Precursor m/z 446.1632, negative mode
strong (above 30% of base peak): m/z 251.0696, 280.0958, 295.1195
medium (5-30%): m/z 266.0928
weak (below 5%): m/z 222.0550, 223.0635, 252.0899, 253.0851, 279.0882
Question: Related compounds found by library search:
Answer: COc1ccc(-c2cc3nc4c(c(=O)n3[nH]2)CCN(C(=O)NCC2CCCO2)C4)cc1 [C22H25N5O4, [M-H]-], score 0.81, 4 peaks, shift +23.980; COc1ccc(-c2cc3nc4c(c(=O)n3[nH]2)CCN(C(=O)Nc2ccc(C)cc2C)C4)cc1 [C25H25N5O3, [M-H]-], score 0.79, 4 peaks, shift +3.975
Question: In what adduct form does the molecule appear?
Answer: [M-H]-
Question: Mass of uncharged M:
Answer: 447.1707
Question: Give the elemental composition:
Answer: C24H22FN5O3
Question: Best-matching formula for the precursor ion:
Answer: C24H21FN5O3-
Question: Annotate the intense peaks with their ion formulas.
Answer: 295.1195 C16H15N4O2-, 266.0928 C15H12N3O2-
Question: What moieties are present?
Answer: methoxy, urea, benzene ring, pyrazole, pyrimidine, aryl fluoride
Question: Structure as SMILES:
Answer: COc1ccc(-c2cc3nc4c(c(=O)n3[nH]2)CN(C(=O)NCc2cccc(F)c2)CC4)cc1
Question: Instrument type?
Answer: Orbitrap ID-X
Question: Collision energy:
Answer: NCE 60%
